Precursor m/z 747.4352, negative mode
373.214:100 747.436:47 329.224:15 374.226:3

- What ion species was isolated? [2M-H]-
- Formula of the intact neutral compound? C21H30N2O4
- What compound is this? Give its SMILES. O=C(N1CCN(C(=O)C2(C(=O)O)CCC2)CC1)C12CC3CC(CC(C3)C1)C2
- Structure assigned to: 1-[4-(adamantane-1-carbonyl)piperazine-1-carbonyl]cyclobutane-1-carboxylic acid
- Instrument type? Bruker timsTOF Pro 2
- Energy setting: 20 eV
- Collision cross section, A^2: 268.6
